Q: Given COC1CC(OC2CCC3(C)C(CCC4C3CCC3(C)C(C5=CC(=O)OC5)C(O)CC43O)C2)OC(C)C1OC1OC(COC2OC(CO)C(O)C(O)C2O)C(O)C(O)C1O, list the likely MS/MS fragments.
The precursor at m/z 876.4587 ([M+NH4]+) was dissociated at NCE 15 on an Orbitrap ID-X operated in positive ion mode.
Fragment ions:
strong (>30%): 323.134 357.242 375.253
medium (5-30%): 85.028 87.043 129.054 143.070 161.081 273.097 325.113 339.232 517.317
